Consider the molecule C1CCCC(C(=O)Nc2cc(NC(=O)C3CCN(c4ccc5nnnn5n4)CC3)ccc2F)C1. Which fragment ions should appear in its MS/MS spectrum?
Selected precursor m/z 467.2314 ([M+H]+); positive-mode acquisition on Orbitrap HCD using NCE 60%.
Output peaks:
**Strong [> 30 %]** 120.0804, 147.0913
**Medium [5–30 %]** 83.0851 [C6H11+], 55.0540 [C4H7+], 82.0648 [C5H8N+], 119.0600, 132.0678, 80.0491 [C5H6N+], 105.0444 [C6H5N2+], 127.0662 [C6H8FN2+], 219.0927 [C12H12FN2O+], 118.0647, 93.0444, 145.0757, 130.0648, 103.0539, 93.0694 [C7H9+]
**Weak [≤ 5 %]** 95.0601 [C5H7N2+], 84.0804 [C5H10N+], 125.0505 [C6H6FN2+]
